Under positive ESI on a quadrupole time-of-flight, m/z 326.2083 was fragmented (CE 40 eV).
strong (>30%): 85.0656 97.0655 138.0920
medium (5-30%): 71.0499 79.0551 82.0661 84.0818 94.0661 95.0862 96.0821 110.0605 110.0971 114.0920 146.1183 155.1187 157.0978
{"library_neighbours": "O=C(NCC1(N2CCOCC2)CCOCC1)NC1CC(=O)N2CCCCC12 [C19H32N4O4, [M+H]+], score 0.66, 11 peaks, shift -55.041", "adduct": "[M+H]+", "neutral_mass": "325.2002", "candidate_formulas": "C16H27N3O4 (+2.7 ppm), C14H32FN3S2 (-3.5 ppm), C15H30F2NO2P (+8.6 ppm); 22 CHNOPSFCl formulas within 10 ppm", "formula": "C16H27N3O4", "smiles": "COCC(NC(=O)NC1CCC(=O)NC12CCC2)C1CCCO1"}
